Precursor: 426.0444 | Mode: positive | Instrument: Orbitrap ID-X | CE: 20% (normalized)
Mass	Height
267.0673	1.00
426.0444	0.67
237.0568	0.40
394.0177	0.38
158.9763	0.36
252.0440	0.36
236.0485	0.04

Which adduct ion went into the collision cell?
[M+H]+
State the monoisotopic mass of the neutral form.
425.0368
Formula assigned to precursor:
C18H18Cl2N3O3S+
Assign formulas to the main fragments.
394.0177 C17H14Cl2N3O2S+, 252.0440 C10H10N3O3S+, 158.9763 C7H5Cl2+
Composition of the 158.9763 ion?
C7H5Cl2+
What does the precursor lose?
CH4O (methanol) to 394.0177
Anyone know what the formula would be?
C18H17Cl2N3O3S
Ring/double-bond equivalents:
11
What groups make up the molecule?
methoxy, thioether, benzene ring, pyridine, pyrimidine, aryl chloride
2D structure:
COCc1cnc2c(c1SCc1ccc(Cl)cc1Cl)c(=O)n(C)c(=O)n2C
